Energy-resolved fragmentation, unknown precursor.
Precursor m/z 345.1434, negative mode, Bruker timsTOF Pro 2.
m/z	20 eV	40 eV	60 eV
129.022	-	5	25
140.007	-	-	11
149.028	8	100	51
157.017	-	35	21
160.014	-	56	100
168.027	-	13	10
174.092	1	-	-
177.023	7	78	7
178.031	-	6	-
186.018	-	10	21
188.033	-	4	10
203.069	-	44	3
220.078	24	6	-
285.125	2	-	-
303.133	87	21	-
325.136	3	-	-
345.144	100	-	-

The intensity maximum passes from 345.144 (C16H20F3N2O3-) at low energy to 160.014 (C7H3F3O-) at high energy.
{"adduct": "[M-H]-", "formula": "C16H21F3N2O3", "smiles": "CC(=O)NC(C)C(=O)NCc1ccc(OC(C)C)cc1C(F)(F)F", "name": "2-acetamido-N-{[4-(propan-2-yloxy)-2-(trifluoromethyl)phenyl]methyl}propanamide"}
